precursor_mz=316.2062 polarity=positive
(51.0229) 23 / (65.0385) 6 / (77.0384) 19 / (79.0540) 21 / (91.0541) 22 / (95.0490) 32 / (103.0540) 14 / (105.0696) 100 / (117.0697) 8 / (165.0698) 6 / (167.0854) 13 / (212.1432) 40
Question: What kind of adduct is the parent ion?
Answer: [M+H]+
Question: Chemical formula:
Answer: C23H25N
Question: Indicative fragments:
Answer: 91.0541 = benzyl/tropylium, 77.0384 = phenyl
Question: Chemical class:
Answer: Benzene and substituted derivatives / Diphenylmethanes
Question: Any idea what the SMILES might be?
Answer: CC(NCCC(c1ccccc1)c1ccccc1)c1ccccc1
Question: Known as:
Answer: fendiline
Question: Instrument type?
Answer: Orbitrap ID-X, MSn scans merged into one pseudo-MS2
Question: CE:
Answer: merged NCE 20/30/40/60
